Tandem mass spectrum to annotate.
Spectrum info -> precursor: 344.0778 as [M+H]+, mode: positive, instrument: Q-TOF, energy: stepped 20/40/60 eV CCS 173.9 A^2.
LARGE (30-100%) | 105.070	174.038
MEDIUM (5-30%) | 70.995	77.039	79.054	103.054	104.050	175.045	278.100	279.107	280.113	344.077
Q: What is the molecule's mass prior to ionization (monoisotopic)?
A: 343.0701
Q: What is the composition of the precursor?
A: C18H18NO2S2+
Q: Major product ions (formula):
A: 175.045 C10H9NS+; 174.038 C10H8NS+; 105.070 C8H9+; 79.054 C6H7+; 77.039 C6H5+
Q: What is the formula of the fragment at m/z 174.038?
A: C10H8NS+
Q: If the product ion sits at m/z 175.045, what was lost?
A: C8H9O2S
Q: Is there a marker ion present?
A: 77.039 = phenyl
Q: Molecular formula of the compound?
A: C18H17NO2S2
Q: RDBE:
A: 11
Q: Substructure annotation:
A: benzene ring, thiazole
Q: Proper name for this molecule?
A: 4-{[(3-methylphenyl)methanesulfonyl]methyl}-2-phenyl-1,3-thiazole
Q: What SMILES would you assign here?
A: Cc1cccc(CS(=O)(=O)Cc2csc(-c3ccccc3)n2)c1
